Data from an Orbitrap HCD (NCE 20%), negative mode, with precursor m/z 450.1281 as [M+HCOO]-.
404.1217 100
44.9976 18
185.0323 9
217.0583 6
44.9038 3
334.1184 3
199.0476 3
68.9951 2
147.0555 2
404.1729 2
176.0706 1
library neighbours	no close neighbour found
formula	C20H18F3N3O3
fragments	404.1217 C20H17F3N3O3-
neutral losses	CH2O2 (formic acid from the adduct) to 404.1217
name	N-[(3,4-DIHYDRO-2H-1,5-BENZODIOXEPIN-7-YL)METHYL]-2-[2-(TRIFLUOROMETHYL)-1H-1,3-BENZODIAZOL-1-YL]ACETAMIDE
smiles	O=C(Cn1c(C(F)(F)F)nc2ccccc21)NCc1ccc2c(c1)OCCCO2
